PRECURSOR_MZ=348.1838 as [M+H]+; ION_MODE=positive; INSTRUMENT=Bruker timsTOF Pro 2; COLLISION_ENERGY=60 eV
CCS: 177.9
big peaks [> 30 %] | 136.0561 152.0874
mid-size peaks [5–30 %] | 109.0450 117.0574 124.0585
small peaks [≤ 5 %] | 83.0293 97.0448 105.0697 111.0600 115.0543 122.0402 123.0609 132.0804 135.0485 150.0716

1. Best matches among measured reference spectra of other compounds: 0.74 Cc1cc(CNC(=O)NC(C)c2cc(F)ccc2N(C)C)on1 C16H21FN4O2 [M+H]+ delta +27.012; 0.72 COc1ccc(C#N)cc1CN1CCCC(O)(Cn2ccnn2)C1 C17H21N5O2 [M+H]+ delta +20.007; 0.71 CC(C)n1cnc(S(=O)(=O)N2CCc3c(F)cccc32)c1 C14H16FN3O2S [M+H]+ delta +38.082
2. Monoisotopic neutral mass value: 347.1758
3. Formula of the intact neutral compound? C17H22FN5O2
4. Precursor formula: C17H23FN5O2+
5. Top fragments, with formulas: 152.0874 C9H11FN+; 136.0561 C8H7FN+; 123.0609 C8H8F+; 109.0450 C7H6F+
6. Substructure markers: 109.0450 = fluorobenzyl
7. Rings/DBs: 9
8. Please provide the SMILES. CN(C)c1ccc(F)cc1CN1CCCC(n2cc(C(=O)O)nn2)C1
